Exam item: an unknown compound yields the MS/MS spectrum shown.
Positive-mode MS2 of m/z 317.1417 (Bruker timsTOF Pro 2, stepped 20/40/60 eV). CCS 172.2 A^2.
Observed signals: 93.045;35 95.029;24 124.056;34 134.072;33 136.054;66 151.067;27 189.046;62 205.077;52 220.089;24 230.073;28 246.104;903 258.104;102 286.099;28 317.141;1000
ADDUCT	[M+H]+
NEUTRAL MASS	316.1336
PRECURSOR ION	C16H18FN4O2+
FRAGMENTS	258.104 C14H13FN3O+, 246.104 C13H13FN3O+, 189.046 C10H6FN2O+, 134.072 C7H8N3+, 93.045 C5H5N2+
FORMULA	C16H17FN4O2
RDBE	10
GROUPS	lactam; aniline nitrogen; benzene ring; pyrimidine; aryl fluoride
NAME	3-{[4-(4-fluorophenoxy)pyrimidin-2-yl](methyl)amino}-1-methylpyrrolidin-2-one
SMILES	CN1CCC(N(C)c2nccc(Oc3ccc(F)cc3)n2)C1=O
